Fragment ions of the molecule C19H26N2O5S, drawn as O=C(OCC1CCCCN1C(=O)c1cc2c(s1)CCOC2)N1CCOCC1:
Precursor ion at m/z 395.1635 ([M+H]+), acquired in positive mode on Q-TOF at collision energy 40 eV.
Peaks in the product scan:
- S [above 30% of base peak]: 234.0953, 264.1060
- M [5-30%]: 167.0165
- W [below 5%]: 137.0061
Collision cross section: 198.4
